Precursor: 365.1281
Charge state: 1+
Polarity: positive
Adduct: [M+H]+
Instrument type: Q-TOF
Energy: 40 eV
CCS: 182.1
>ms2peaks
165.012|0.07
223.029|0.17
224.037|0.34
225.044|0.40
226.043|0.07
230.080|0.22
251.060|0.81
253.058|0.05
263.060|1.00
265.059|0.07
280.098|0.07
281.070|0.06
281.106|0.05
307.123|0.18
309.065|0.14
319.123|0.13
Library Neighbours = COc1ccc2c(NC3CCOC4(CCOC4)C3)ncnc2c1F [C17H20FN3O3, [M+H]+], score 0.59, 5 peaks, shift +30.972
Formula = C16H20N4O4S
Fragments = 263.060 C11H11N4O2S+, 251.060 C10H11N4O2S+, 225.044 C8H9N4O2S+
Smiles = Cc1nc(SC2CCOC2=O)c2c(=O)n(C)c(=O)n(CC(C)C)c2n1
